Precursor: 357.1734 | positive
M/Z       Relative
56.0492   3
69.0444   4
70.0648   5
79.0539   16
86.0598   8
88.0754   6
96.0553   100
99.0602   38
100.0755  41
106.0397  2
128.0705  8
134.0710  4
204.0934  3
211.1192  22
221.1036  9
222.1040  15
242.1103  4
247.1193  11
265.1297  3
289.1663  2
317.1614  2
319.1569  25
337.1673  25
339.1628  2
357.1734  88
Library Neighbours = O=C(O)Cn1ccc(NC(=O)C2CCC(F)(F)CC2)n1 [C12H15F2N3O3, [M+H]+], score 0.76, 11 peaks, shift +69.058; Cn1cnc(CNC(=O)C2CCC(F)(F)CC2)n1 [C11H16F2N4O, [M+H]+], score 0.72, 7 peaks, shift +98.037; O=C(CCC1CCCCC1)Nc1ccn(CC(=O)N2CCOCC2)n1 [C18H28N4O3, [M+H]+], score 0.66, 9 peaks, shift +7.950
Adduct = [M+H]+
Candidate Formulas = C16H22F2N4O3 (+0.4 ppm), C18H26ClFN2O2 (-1.6 ppm), C13H29ClN4O3S (+3.5 ppm), C9H19F3N10O2 (+4.7 ppm); 31 CHNOPSFCl formulas within 5 ppm
Formula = C16H22F2N4O3
Fragments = 337.1673 C16H22FN4O3+; 319.1569 C16H20FN4O2+; 100.0755 C5H10NO+; 99.0602 C6H8F+; 96.0553 C4H6N3+
Diagnostic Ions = 100.0755 = methylene-morpholinium
Smiles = O=C(Nc1ccn(CC(=O)N2CCOCC2)n1)C1CCC(F)(F)CC1
Name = 4,4-difluoro-N-{1-[2-(morpholin-4-yl)-2-oxoethyl]-1H-pyrazol-3-yl}cyclohexane-1-carboxamide
Instrument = Orbitrap ID-X
Collision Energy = NCE 20/30/45/60 merged
